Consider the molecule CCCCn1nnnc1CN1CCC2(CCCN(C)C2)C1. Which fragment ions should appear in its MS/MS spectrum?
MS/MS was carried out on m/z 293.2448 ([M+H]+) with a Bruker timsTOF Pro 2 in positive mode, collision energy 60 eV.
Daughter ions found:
124.112:100 C8H14N+
96.081:17 C6H10N+
94.066:17 C6H8N+
110.097:9 C7H12N+
81.058:6 C5H7N+
122.097:5 C8H12N+
80.050:3 C5H6N+
109.089:3 C7H11N+
108.081:2 C7H10N+
